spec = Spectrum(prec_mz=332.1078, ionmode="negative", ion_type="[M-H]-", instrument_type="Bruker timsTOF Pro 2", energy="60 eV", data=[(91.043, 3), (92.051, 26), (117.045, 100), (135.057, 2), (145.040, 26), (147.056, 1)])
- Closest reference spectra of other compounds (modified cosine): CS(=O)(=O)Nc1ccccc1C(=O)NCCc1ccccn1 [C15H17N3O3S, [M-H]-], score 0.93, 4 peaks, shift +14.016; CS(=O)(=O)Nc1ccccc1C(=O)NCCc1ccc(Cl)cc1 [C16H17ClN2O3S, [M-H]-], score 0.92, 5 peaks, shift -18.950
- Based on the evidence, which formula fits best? C16H19N3O3S
- Formula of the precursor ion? C16H18N3O3S-
- Assign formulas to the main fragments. 145.040 C8H5N2O-, 117.045 C7H5N2-, 92.051 C6H6N-, 91.043 C6H5N-
- Molecular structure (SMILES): CCS(=O)(=O)Nc1ccccc1C(=O)NCCc1ccccn1
